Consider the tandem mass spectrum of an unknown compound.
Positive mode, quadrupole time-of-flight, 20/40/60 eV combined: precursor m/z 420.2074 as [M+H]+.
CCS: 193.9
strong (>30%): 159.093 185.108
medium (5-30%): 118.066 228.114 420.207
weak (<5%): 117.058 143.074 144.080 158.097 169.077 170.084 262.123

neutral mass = 419.1991
formula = C20H29N5O3S
smiles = CCS(=O)(=O)N1CCC(NC(=O)NC(C)c2cnn(-c3ccccc3)c2C)CC1
